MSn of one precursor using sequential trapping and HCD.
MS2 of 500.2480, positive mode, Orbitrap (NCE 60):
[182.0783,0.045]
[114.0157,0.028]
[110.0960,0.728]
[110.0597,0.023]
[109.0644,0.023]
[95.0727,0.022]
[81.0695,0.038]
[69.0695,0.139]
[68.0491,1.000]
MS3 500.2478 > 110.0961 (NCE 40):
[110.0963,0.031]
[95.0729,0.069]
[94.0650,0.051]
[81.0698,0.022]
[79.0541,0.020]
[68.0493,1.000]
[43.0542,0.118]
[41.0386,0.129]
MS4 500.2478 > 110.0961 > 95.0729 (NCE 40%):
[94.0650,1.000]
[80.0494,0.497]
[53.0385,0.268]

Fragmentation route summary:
C23H33F3N5O4+ -(C16H21F3N4O4)-> C7H12N+ -(CH3)-> C6H9N+
Which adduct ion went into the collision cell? [M+H]+. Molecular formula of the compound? C23H32F3N5O4. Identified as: Nirmatrelvir. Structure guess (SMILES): CC(C)(C)C(NC(=O)C(F)(F)F)C(=O)N1CC2C(C1C(=O)NC(C#N)CC1CCNC1=O)C2(C)C.
